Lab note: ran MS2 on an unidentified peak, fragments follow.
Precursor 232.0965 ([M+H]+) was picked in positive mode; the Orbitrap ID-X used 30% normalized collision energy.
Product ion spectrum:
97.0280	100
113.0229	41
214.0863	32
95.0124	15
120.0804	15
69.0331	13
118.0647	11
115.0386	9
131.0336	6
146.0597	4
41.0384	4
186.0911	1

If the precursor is [M+H]+, then M = 232.0965 - 1.0073 = 231.0892 Da.
Candidates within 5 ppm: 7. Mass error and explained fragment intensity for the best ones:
C11H15F2NS -0.4 ppm, 32%
C13H13NO3 -1.4 ppm, 85%
C7H14N5O2P +3.1 ppm, 65%
C6H13N7OS -4.4 ppm, 20%
C13H13NO3 accounts for m/z 113.0229 as C5H5O3+, something the runner-up C7H14N5O2P cannot do.
Best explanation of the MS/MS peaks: C13H13NO3 (-1.4 ppm, RDBE 8).
How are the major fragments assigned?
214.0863 C13H12NO2+, loss of water (H2O)
120.0804 C8H10N+, loss of C5H4O3
118.0647 C8H8N+, loss of C5H6O3
113.0229 C5H5O3+, loss of C8H9N
97.0280 C5H5O2+, loss of C8H9NO
95.0124 C5H3O2+, loss of C8H11NO
69.0331 C4H5O+, loss of C9H9NO2
Substructure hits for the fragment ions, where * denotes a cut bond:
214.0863 *C(=O)C1(C(=O)N2Cc3ccccc3C2)CC1
120.0804 *N1Cc2ccccc2C1
118.0647 *N1Cc2ccccc2C1
113.0229 *C(=O)C1(C(=O)O)CC1
It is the C13H13NO3 compound drawn as O=C(O)C1(C(=O)N2Cc3ccccc3C2)CC1.
